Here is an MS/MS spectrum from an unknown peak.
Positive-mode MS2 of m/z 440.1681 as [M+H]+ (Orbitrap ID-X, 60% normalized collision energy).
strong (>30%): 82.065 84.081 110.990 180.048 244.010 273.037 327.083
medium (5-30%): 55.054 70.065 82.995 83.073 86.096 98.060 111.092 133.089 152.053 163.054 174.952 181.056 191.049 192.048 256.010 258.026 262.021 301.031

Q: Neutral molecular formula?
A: C20H29N3O4S2
Q: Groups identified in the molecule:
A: amide; sulfonamide; piperidine; pyrrolidine; thiophene
Q: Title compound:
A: N-CYCLOPENTYL-1-{[4-(PYRROLIDINE-1-CARBONYL)THIOPHEN-2-YL]SULFONYL}PIPERIDINE-4-CARBOXAMIDE
Q: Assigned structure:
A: O=C(NC1CCCC1)C1CCN(S(=O)(=O)c2cc(C(=O)N3CCCC3)cs2)CC1
